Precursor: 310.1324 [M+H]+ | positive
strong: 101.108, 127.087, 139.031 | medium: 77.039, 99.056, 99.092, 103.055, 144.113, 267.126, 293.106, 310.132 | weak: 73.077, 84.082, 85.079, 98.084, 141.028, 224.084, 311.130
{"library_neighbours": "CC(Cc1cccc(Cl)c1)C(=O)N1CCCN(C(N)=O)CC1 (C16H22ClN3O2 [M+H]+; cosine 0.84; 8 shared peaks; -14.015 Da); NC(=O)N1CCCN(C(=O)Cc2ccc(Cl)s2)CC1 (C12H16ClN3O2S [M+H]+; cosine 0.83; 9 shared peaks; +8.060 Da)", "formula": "C15H20ClN3O2", "groups": "amide; urea; benzene ring; aryl chloride", "smiles": "Cc1cccc(CC(=O)N2CCCN(C(N)=O)CC2)c1Cl", "instrument": "Bruker timsTOF Pro 2", "collision_energy": "stepped 20/40/60 eV", "ccs": "167.1"}
